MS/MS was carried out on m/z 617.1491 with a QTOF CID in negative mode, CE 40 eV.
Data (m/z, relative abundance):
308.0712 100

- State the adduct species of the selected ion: [2M-H]-
- Neutral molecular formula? C13H15N3O4S
- Major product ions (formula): 308.0712 C13H14N3O4S-
- Calc. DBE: 8
- Molecular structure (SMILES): CC(Cc1ccc(NS(=O)(=O)c2c[nH]cn2)cc1)C(=O)O
